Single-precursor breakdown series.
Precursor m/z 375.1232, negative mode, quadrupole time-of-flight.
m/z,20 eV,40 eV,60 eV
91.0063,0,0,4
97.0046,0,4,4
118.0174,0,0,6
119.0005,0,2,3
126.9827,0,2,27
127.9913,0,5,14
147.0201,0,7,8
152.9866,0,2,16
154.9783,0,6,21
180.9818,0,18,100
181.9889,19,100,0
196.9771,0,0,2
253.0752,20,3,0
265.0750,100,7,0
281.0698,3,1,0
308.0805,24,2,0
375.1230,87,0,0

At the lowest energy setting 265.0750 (C13H14ClN2O2-) is the base peak; at the highest, 180.9818 (C7H2ClN2O2-) is.
Which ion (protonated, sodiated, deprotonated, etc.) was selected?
[M-H]-
Assigned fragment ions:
265.0750 C13H14ClN2O2-; 253.0752 C12H14ClN2O2-; 181.9889 C7H3ClN2O2-; 180.9818 C7H2ClN2O2-; 152.9866 C6H2ClN2O-; 127.9913 C5H3ClNO-
What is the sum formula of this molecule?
C18H21ClN4O3
Structure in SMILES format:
C1CC1c1noc(CNC(=O)c2cnc(OC3CCCCC3)c(Cl)c2)n1
